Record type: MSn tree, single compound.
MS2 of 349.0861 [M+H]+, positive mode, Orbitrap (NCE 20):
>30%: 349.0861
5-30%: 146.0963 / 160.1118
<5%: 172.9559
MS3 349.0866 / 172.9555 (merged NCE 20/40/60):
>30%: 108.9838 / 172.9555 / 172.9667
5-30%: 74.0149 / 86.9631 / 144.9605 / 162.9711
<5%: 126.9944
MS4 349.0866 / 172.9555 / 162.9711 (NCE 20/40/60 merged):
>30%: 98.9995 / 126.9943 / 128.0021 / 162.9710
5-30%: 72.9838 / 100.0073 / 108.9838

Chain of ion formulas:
C18H19Cl2N2O+, minus C11H16N2 gives C7H3Cl2O+
What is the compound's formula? C18H18Cl2N2O. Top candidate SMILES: CN1CCc2ccccc2C1CNC(=O)c1ccc(Cl)c(Cl)c1. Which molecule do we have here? BPR1M97.
